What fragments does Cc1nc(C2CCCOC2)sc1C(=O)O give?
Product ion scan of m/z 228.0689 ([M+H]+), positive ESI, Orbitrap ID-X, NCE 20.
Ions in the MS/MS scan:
71.0491 10 C4H7O+
158.0272 4 C6H8NO2S+
210.0587 4 C10H12NO2S+
228.0690 100 C10H14NO3S+
